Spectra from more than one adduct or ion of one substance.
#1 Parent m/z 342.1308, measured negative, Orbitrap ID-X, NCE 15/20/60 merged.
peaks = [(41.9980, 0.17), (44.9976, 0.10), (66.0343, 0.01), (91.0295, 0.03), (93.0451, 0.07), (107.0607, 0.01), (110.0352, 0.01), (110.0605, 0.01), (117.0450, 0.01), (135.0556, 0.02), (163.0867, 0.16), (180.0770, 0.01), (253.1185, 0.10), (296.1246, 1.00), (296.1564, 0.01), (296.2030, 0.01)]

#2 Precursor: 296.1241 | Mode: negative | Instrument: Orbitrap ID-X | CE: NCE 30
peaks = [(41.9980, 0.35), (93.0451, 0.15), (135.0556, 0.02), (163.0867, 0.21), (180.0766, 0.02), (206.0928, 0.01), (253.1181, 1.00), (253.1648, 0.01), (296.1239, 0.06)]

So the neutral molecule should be 297.1326 from 342.1308 as [M+HCOO]-, 297.1314 from 296.1241 as [M-H]-.
Chemical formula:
C13H19N3O5
Main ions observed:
from the [M-H]- precursor, 253.1181 C12H17N2O4-; 93.0451 C5H5N2-; 41.9980 CNO-
Enter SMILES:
CC(C)C(=O)Nc1ccn(C2CC(O)C(CO)O2)c(=O)n1
